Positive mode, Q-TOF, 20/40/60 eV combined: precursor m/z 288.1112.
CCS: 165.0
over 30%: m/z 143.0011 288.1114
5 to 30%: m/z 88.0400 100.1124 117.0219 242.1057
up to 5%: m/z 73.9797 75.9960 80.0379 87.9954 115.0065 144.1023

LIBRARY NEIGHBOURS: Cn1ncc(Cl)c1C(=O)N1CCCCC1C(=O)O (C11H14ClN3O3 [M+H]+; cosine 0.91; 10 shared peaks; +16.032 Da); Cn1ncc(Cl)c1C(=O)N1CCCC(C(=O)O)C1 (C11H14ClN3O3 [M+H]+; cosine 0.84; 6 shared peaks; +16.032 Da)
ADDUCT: [M+H]+
NEUTRAL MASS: 287.1037
CANDIDATE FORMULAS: C12H18ClN3O3 (+0.9 ppm), C9H19ClFN3O4 (-3.1 ppm), C13H13N5O3 (+7.3 ppm), C11H15F2N5S (+8.0 ppm), C10H17ClF3N3O (+9.4 ppm); 29 CHNOPSFCl formulas within 10 ppm
FORMULA: C12H18ClN3O3
FRAGMENTS: 242.1057 C11H17ClN3O+, 143.0011 C5H4ClN2O+, 117.0219 C4H6ClN2+
NEUTRAL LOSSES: CH2O2 (formic acid (or H2O + CO)) to 242.1057
SMILES: CC(C)CC(C(=O)O)N(C)C(=O)c1c(Cl)cnn1C
